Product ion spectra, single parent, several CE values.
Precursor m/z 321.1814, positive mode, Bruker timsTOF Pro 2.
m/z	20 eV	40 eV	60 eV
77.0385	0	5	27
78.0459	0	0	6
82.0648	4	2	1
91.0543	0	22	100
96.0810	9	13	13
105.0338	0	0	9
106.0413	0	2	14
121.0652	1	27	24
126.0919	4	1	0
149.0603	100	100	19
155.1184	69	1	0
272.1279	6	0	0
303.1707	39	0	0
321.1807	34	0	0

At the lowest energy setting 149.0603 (C9H9O2+) is the base peak; at the highest, 91.0543 (C7H7+) is.
{"adduct": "[M+H]+", "fragments": "303.1707 C17H23N2O3+, 155.1184 C8H15N2O+, 149.0603 C9H9O2+, 121.0652 C8H9O+, 106.0413 C7H6O+, 96.0810 C6H10N+, 91.0543 C7H7+, 77.0385 C6H5+", "formula": "C17H24N2O4", "smiles": "CNC(=O)CC1(O)CCCN(C(=O)c2ccc(C)c(OC)c2)C1"}
